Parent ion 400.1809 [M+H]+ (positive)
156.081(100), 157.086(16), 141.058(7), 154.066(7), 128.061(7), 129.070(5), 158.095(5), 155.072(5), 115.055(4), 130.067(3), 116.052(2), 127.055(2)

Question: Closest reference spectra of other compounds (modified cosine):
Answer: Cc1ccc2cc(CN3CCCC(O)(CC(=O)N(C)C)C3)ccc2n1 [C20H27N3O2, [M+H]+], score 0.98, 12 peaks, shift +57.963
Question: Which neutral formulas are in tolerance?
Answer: C20H25N5O2S (+1.8 ppm), C12H26F5N5O2S (+2.2 ppm), C18H30N3O3PS (-2.3 ppm), C14H28Cl2FN7O (+5.0 ppm); 92 CHNOPSFCl formulas within 10 ppm
Question: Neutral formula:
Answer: C20H25N5O2S
Question: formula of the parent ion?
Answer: C20H26N5O2S+
Question: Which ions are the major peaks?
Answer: 158.095 C11H12N+; 156.081 C11H10N+; 154.066 C11H8N+; 141.058 C10H7N+
Question: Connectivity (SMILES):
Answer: Cc1ccc2cc(CN3CCN(S(=O)(=O)c4cn(C)c(C)n4)CC3)ccc2n1
Question: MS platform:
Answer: Bruker timsTOF Pro 2
Question: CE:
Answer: 60 eV
Question: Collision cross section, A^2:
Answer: 199.2
